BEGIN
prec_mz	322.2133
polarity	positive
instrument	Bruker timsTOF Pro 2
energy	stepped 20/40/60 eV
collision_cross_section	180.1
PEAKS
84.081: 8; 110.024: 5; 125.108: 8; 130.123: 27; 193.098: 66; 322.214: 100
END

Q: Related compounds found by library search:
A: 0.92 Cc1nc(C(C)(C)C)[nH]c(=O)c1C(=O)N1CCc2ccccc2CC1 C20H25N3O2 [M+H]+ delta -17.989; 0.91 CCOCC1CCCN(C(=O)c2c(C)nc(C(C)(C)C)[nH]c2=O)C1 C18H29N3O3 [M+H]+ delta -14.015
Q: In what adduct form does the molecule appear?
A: [M+H]+
Q: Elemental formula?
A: C17H27N3O3
Q: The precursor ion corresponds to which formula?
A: C17H28N3O3+
Q: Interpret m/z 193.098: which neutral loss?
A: C7H15NO
Q: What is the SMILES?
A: CCN(CC1CCCO1)C(=O)c1c(C)nc(C(C)(C)C)[nH]c1=O
